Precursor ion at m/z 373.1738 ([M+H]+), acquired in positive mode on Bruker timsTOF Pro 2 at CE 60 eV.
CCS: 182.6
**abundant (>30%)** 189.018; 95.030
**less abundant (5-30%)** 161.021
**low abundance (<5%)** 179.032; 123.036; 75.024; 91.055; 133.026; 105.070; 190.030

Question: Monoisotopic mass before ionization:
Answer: 372.1661
Question: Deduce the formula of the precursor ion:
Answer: C18H24F3N2O3+
Question: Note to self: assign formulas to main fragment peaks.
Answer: 189.018 C8H4F3O2+; 161.021 C7H4F3O+
Question: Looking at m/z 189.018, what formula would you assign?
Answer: C8H4F3O2+
Question: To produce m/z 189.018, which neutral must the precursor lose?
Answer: C10H20N2O
Question: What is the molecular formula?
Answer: C18H23F3N2O3
Question: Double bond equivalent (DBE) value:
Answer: 7
Question: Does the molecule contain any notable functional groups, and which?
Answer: amide; primary amine; benzene ring; piperidine; trifluoromethyl
Question: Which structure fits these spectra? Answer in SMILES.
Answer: NC1CCOC(C2CCN(C(=O)c3cccc(OC(F)(F)F)c3)CC2)C1
